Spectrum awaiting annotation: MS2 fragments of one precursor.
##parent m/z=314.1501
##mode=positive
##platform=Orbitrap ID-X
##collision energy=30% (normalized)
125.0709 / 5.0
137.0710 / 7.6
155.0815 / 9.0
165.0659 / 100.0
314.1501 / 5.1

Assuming [M+H]+, what neutral mass results? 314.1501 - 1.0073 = 313.1428 Da.
18 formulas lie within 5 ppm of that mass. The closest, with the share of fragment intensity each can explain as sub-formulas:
C17H19N3O3 +0.6 ppm, 100%
C14H20FN3O4 -3.1 ppm, 100%
C11H20N7O2P +3.9 ppm, 100%
C12H19F4N3O2 +4.7 ppm, 11%
Tie-break: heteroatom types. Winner C17H19N3O3 (+0.6 ppm, RDBE 10); runner-up C14H20FN3O4 needs more element kinds.
Key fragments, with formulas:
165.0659 C8H9N2O2+, loss of C9H11NO
137.0710 C7H9N2O+, loss of C10H11NO2
125.0709 C6H9N2O+, loss of C11H11NO2
All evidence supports C17H19N3O3 with the connectivity c12ccccc1OCC2CNC(=O)Cn1cnc(C)c(C)c1=O.
